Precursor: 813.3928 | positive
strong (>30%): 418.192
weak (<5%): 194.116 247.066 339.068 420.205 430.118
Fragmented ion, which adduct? [2M+Na]+
MONOISOTOPIC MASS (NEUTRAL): 395.2020
Molecular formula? C20H27F2N3O3
Which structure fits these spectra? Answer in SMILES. C1CN(C(=O)NC2CCN(c3c(F)cccc3F)C2)CCC12CC(O)CCO2
Instrument: Bruker timsTOF Pro 2
CE: 60 eV
CCS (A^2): 281.9
